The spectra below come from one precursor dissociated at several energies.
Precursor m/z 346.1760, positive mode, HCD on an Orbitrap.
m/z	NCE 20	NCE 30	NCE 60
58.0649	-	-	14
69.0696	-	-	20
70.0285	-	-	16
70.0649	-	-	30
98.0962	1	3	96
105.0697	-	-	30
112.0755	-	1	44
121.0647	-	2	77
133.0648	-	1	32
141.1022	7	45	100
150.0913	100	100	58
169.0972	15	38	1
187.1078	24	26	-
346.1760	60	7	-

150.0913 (C9H12NO+) rules the low-energy spectrum, and 141.1022 (C7H13N2O+) rules the high-energy one.
Question: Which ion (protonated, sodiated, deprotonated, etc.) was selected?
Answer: [M+H]+
Question: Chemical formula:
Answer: C18H23N3O4
Question: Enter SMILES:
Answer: CCC1(CC)NC(=O)N(CC(=O)N2CCc3ccc(O)cc3C2)C1=O
